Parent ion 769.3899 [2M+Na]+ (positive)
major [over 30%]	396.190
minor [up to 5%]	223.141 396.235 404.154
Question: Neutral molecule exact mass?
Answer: 373.2002
Question: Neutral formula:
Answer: C20H27N3O4
Question: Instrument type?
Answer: Bruker timsTOF Pro 2
Question: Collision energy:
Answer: 60 eV
Question: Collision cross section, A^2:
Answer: 265.4
